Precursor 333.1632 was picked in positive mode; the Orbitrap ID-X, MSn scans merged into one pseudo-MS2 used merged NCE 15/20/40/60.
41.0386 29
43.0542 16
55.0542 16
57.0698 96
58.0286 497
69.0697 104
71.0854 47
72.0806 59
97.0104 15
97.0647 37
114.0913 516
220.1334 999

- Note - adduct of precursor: [M+H]+
- Candidate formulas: C18H24N2O2S (+0.2 ppm), C16H18F2N6 (-0.5 ppm), C13H24F4N2OS (+4.1 ppm), C9H25ClN6O5 (-4.7 ppm); 28 CHNOPSFCl formulas within 5 ppm
- Assigned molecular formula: C18H24N2O2S
- Assigned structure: CC(C)(C)NC(=O)COc1ccc(CNCc2cccs2)cc1
